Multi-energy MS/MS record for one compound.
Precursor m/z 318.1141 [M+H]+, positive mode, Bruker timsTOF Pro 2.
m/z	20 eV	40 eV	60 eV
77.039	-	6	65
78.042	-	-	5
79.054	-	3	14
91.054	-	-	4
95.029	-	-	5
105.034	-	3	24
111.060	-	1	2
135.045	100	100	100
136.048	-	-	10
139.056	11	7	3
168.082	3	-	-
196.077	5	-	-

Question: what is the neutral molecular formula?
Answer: C17H16FNO4
Question: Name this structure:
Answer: N-[(1,3-dioxaindan-5-yl)methyl]-2-(2-fluorophenoxy)propanamide
Question: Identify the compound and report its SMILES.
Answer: CC(Oc1ccccc1F)C(=O)NCc1ccc2c(c1)OCO2
